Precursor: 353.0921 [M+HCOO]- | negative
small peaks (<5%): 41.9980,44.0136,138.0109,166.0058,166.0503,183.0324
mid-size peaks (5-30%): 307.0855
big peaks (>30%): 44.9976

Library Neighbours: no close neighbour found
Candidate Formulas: C9H20F3N2O2PS (+1.2 ppm), C7H15F3N4O6 (-1.5 ppm), C14H9FN8 (+1.5 ppm), C15H17ClN2O3 (+3.7 ppm), C14H17N2O4P (+4.2 ppm); 26 CHNOPSFCl formulas within 5 ppm
Formula: C15H17ClN2O3
Fragments: 307.0855 C15H16ClN2O3-; 183.0324 C8H8ClN2O-; 166.0503 C8H8NO3-; 166.0058 C8H5ClNO-
Smiles: O=C(NCCC(O)c1ccco1)NCc1ccc(Cl)cc1
Instrument: Orbitrap ID-X
Collision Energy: 20% (normalized)
